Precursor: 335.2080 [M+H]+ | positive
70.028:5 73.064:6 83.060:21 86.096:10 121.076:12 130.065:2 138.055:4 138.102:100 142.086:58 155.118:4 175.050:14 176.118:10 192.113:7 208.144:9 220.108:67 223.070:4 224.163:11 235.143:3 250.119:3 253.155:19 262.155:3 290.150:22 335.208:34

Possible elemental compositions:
C17H26N4O3 (+0.7 ppm), C15H31N2O4P (-4.3 ppm), C16H31ClN2O3 (-4.8 ppm); 11 CHNOPSFCl formulas within 5 ppm
Formula:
C17H26N4O3
What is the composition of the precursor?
C17H27N4O3+
Identify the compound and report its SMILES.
CCN1C(=O)CC(C(=O)N2CCOC(C)(C)C2)C1c1nccn1C
Instrument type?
Orbitrap ID-X
Which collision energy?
30% (normalized)
